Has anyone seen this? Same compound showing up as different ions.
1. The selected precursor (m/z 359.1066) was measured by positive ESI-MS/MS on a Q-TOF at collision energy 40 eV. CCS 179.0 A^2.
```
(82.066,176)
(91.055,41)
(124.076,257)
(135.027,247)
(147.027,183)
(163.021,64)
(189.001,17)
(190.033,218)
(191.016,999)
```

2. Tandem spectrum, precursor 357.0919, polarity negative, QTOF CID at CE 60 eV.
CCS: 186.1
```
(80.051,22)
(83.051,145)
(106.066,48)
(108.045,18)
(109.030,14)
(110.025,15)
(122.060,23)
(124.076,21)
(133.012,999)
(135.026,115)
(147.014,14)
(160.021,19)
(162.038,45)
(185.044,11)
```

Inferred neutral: 358.0993 from 359.1066 as [M+H]+; 358.0992 from 357.0919 as [M-H]-
{"formula": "C18H18N2O4S", "fragments": "from the [M+H]+ precursor, 191.016 C10H7O2S+, 190.033 C10H8NOS+, 147.027 C9H7S+, 135.027 C8H7S+, 124.076 C7H10NO+", "smiles": "Cc1noc(C)c1C(C)C(=O)NCc1c(C(=O)O)sc2ccccc12"}
